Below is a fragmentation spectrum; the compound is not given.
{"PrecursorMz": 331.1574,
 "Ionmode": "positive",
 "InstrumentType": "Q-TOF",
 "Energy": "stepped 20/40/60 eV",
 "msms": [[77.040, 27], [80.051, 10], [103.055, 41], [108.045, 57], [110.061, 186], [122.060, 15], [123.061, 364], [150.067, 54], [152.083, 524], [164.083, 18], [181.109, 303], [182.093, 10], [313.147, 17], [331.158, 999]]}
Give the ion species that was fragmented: [M+H]+
What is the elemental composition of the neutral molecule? C17H19FN4O2
Compound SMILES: n1c(C2CCN(C(=O)Cc3cc(C)ccc3F)C2)cc(O)nc1N
